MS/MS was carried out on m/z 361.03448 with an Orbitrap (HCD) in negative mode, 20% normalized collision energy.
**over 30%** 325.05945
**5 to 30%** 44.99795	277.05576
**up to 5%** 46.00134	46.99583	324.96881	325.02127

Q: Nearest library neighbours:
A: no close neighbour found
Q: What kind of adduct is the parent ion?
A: [M+Cl]-
Q: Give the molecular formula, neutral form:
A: C15H16ClFN2OS
Q: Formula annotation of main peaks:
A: 325.05945 C15H15ClFN2OS-, 277.05576 C14H11ClFN2O-
Q: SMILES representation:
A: c1ccn(C(CCSC)C(=O)Nc2ccc(F)c(Cl)c2)c1
Q: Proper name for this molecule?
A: N-(3-chloro-4-fluorophenyl)-4-(methylsulfanyl)-2-(1H-pyrrol-1-yl)butanamide
